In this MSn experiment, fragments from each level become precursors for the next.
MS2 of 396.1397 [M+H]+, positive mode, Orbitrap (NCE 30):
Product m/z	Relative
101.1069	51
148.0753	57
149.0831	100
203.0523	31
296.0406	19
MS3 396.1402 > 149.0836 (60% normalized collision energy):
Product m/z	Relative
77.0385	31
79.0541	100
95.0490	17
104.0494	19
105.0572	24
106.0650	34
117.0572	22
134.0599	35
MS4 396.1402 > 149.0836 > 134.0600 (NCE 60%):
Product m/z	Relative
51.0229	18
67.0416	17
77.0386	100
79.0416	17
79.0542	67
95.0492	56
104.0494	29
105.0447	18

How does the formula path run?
C18H26N3O3S2+ -(C9H15N2O2S2)-> C9H11NO+ -(CH3)-> C8H8NO+
So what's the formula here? C18H25N3O3S2. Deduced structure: COc1ccc(C(CNS(=O)(=O)c2cccs2)N2CCN(C)CC2)cc1.
